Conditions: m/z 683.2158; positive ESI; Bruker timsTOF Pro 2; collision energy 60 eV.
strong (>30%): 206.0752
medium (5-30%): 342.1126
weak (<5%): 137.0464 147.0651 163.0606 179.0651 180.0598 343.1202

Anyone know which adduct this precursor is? [2M+H]+. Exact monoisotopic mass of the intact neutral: 341.1059. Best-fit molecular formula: C15H15N7OS. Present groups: thiophene, pyrimidine. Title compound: 3-[1-({2,5-dimethylthieno[2,3-d]pyrimidin-4-yl}amino)ethyl]-7H,8H-[1,2,4]triazolo[4,3-a]pyrazin-8-one. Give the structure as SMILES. Cc1nc(NC(C)c2nnc3c(=O)[nH]ccn23)c2c(C)csc2n1.
